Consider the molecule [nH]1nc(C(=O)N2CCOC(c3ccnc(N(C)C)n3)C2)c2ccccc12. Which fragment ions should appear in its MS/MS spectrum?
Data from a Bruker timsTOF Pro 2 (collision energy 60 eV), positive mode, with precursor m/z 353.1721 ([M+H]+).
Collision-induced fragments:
#M/Z	Abundance	Annotation
89.0393	95
90.0347	267	C6H4N+
92.0499	23
95.0611	20	C5H7N2+
97.0765	23
117.0457	215	C7H5N2+
124.0875	31	C6H10N3+
136.0878	40	C7H10N3+
138.1034	137	C7H12N3+
144.0566	303	C8H6N3+
145.0405	999	C8H5N2O+
166.0985	56	C8H12N3O+
